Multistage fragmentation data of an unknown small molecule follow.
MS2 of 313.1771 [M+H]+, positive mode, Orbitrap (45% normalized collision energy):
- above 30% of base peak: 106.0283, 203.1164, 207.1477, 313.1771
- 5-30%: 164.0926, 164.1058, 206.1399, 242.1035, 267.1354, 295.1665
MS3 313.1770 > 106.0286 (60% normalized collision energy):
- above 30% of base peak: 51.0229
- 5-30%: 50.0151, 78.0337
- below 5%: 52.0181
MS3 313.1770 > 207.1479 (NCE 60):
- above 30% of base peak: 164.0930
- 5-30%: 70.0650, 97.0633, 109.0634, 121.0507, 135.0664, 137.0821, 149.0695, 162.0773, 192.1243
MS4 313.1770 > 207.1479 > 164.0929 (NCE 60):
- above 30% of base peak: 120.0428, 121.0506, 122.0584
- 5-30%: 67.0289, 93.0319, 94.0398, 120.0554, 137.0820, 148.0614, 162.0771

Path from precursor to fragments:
C16H21N6O+ -(C10H17N5)-> C6H4NO+
C16H21N6O+ -(C6H4NO)-> C10H17N5+ -(C3H7)-> C7H10N5+
Question: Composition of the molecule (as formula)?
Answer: C16H20N6O
Question: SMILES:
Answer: CN(C)c1nc(N2CCCC2)ncc1NC(=O)c1cccnc1
